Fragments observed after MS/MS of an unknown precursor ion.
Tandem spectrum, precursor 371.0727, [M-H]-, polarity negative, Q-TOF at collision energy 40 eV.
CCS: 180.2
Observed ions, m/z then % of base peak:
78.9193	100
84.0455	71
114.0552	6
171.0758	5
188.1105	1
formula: C14H21BrN4O3
smiles: Brc1cnc(N(C)C)c(C(=O)NCC2(CO)COCCN2)c1
